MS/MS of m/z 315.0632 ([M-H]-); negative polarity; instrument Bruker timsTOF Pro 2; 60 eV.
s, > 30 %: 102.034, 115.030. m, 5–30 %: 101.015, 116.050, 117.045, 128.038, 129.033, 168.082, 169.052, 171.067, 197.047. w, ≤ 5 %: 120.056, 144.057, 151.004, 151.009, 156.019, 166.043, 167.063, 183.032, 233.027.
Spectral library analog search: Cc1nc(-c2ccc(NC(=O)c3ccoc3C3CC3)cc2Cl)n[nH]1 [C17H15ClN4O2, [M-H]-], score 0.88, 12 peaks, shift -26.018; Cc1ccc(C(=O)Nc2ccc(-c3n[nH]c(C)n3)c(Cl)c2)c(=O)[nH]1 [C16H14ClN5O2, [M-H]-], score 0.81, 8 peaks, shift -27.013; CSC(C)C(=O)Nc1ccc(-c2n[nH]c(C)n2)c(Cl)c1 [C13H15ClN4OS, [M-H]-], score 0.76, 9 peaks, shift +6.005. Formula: C15H13ClN4O2. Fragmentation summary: 197.047 C10H5N4O-, 183.032 C9H3N4O-, 171.067 C9H7N4-, 169.052 C9H5N4-, 144.057 C8H6N3-. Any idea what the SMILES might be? Cc1nc(-c2ccc(NC(=O)c3ccoc3C)cc2Cl)n[nH]1.
